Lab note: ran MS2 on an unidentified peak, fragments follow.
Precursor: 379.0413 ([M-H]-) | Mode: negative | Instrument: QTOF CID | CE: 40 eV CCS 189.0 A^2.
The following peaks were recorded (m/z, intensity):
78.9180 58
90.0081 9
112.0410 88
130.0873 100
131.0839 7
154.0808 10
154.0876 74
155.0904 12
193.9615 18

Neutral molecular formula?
C15H17BrN4O3
Which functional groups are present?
carboxylic acid; amide; benzene ring; aryl bromide
In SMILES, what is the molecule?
CC(C)N(CCC(=O)O)C(=O)c1cn(-c2ccccc2Br)nn1
